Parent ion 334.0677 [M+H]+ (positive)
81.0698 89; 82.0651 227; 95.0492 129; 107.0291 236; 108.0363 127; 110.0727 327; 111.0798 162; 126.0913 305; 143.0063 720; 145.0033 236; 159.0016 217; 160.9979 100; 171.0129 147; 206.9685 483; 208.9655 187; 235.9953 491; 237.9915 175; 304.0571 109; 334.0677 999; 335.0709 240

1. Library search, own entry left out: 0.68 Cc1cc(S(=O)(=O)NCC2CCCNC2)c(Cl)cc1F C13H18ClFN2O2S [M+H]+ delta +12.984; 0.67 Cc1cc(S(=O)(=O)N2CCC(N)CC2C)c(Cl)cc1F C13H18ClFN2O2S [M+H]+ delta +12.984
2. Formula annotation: C14H17ClFNO3S
3. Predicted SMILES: Cc1cc(S(=O)(=O)N2CCC3(CCOC3)C2)c(Cl)cc1F
4. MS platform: Bruker timsTOF Pro 2
5. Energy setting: stepped 20/40/60 eV
6. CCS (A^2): 168.2
